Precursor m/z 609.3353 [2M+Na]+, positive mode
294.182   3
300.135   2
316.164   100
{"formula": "C15H23N3O3", "fragments": "316.164 C15H23N3NaO3+", "instrument": "Bruker timsTOF Pro 2", "collision_energy": "40 eV", "ccs": "238.5"}
